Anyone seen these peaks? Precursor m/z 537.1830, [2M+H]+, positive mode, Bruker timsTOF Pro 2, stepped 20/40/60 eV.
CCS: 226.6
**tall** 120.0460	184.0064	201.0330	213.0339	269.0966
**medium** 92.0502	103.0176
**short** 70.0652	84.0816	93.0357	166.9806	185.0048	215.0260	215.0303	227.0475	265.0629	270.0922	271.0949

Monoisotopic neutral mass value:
268.0882
What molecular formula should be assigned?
C12H16N2O3S
Which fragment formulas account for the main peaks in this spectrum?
201.0330 C7H9N2O3S+; 184.0064 C7H6NO3S+; 120.0460 C7H6NO+; 103.0176 C7H3O+; 92.0502 C6H6N+
Proposed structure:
CC1CC1CNS(=O)(=O)c1cccc(C(N)=O)c1
Common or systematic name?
3-{[(2-methylcyclopropyl)methyl]sulfamoyl}benzamide
